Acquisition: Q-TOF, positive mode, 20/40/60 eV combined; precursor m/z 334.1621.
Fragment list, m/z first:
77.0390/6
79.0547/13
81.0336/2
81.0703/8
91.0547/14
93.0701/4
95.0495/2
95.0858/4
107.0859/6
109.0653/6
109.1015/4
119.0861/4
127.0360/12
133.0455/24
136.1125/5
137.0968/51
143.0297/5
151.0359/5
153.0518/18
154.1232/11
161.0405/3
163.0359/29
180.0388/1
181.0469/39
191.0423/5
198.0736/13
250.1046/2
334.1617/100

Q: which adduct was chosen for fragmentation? [M+H]+
Give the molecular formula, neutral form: C19H21F2NO2
Output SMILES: O=C(NC1C2CCOC2C12CCC2)C1CC1c1cccc(F)c1F
